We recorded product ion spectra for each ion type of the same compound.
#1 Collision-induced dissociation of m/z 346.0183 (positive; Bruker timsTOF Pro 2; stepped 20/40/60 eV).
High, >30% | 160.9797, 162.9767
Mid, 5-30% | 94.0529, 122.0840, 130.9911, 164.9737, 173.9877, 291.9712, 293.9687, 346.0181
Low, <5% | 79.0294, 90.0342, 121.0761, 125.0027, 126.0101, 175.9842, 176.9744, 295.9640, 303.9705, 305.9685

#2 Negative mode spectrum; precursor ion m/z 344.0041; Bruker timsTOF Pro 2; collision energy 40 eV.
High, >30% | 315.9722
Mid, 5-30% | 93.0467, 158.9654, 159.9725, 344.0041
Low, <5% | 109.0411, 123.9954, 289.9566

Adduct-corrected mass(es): 345.0110 from 346.0183 as [M+H]+, 345.0114 from 344.0041 as [M-H]-.
{"formula": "C13H13Cl2N3O2S", "fragments": "from the [M-H]- precursor, 315.9722 C11H8Cl2N3O2S-; 159.9725 C6H4Cl2N-; 93.0467 C5H5N2-", "smiles": "O=S(=O)(Nc1c(Cl)cccc1Cl)c1ccnn1C1CCC1", "name": "1-cyclobutyl-N-(2,6-dichlorophenyl)-1H-pyrazole-5-sulfonamide"}
